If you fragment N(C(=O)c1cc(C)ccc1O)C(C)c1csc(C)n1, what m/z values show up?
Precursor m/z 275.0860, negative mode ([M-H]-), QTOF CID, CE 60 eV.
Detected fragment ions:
141.047|3
132.045|35 (C8H6NO-)
107.062|23
107.050|100 (C7H7O-)
106.042|28 (C7H6O-)
105.038|8
105.035|31 (C7H5O-)
100.029|6
98.007|9 (C4H4NS-)
77.039|8 (C6H5-)
73.011|9
Ion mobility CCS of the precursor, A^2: 170.0
